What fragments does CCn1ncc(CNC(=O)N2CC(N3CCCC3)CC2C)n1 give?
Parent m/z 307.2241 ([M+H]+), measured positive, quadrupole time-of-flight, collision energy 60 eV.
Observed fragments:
mz,intensity,formula
81.058,95,C5H7N+
82.040,113,C3H4N3+
84.081,217,C5H10N+
96.080,132,C6H10N+
97.039,84,C4H5N2O+
110.072,101,C5H8N3+
113.108,142,C6H13N2+
139.087,999,C7H11N2O+
CCS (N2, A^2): 177.1
